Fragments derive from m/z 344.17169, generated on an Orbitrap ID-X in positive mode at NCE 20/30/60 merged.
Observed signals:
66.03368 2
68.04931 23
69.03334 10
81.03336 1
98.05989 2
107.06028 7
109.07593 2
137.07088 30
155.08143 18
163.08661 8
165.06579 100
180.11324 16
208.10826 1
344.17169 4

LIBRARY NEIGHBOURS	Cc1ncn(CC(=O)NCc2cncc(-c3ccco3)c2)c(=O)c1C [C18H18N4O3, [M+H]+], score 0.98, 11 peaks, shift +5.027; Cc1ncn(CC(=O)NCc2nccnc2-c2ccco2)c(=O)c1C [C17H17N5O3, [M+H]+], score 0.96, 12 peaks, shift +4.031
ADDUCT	[M+H]+
CANDIDATE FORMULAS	C17H21N5O3 (-0.1 ppm), C12H24F3N5OS (-2.8 ppm), C11H27Cl2N7O (-2.9 ppm); 21 CHNOPSFCl formulas within 5 ppm
FORMULA	C17H21N5O3
PRECURSOR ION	C17H22N5O3+
SMILES	Cc1ncn(CC(=O)NCCn2nc(C3CC3)ccc2=O)c(=O)c1C
